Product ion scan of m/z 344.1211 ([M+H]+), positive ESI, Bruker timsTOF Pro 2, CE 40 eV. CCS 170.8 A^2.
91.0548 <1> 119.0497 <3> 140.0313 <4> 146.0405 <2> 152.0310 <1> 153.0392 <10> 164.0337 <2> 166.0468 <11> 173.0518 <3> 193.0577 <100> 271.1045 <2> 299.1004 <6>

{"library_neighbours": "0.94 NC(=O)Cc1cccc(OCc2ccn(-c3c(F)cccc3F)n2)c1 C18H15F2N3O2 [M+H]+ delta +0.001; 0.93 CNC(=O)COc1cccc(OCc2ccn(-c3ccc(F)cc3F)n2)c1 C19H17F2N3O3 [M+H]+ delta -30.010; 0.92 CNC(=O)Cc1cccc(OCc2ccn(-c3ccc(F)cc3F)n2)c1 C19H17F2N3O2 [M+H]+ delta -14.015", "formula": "C18H15F2N3O2", "precursor_ion": "C18H16F2N3O2+", "rdbe": "12", "smiles": "NC(=O)Cc1cccc(OCc2ccn(-c3ccc(F)cc3F)n2)c1", "name": "2-(3-{[1-(2,4-difluorophenyl)-1H-pyrazol-3-yl]methoxy}phenyl)acetamide"}
